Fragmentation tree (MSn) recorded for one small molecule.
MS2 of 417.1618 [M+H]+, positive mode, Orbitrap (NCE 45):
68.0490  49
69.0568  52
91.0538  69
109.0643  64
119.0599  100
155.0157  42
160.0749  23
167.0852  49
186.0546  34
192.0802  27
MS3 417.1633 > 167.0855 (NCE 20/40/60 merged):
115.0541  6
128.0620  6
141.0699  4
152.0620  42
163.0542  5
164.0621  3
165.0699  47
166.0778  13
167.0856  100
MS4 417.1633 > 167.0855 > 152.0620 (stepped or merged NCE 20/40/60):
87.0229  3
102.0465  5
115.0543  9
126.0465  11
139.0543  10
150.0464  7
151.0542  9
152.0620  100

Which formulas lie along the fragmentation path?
C25H25N2O2S+ -(C12H14N2O2S)-> C13H11+ -(CH3)-> C12H8+
Neutral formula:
C25H24N2O2S
Elucidated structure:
Cc1ccc(S(=O)(=O)N2CCC(C(C#N)(c3ccccc3)c3ccccc3)C2)cc1
